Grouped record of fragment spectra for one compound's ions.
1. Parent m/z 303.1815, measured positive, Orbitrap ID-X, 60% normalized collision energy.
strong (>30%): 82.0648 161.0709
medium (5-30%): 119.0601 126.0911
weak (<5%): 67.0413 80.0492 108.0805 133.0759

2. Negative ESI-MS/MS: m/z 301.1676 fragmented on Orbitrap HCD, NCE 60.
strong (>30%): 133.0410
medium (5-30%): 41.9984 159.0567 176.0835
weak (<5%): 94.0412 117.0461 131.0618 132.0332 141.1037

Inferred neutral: 302.1742 from 303.1815 as [M+H]+, 302.1749 from 301.1676 as [M-H]-
Formula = C16H22N4O2
Fragments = from the [M-H]- precursor, 176.0835 C9H10N3O-, 159.0567 C9H7N2O-, 133.0410 C7H5N2O-, 117.0461 C7H5N2-, 41.9984 CNO-
Smiles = O=C(CCC1CCNC1)NCCn1c(=O)[nH]c2ccccc21
